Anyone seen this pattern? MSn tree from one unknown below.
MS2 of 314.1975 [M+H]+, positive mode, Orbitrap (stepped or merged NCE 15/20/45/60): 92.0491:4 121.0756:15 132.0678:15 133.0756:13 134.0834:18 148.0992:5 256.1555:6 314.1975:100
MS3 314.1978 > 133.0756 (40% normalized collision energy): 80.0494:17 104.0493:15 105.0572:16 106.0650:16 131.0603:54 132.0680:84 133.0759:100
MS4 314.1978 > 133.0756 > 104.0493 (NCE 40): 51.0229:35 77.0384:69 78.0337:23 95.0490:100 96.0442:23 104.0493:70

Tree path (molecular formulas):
C17H24N5O+ -(C9H15N3O)-> C8H9N2+ -(CH3N)-> C7H6N+
Question: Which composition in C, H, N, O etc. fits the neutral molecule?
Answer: C17H23N5O
Question: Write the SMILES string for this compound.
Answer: Cc1cnc(NCc2ccnc(N3CCOC(C)C3)c2)nc1C
